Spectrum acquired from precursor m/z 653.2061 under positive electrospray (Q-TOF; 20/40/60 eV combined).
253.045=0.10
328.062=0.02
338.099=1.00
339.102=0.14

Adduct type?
[2M+Na]+
Monoisotopic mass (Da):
315.1082
What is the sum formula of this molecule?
C15H16F3NO3
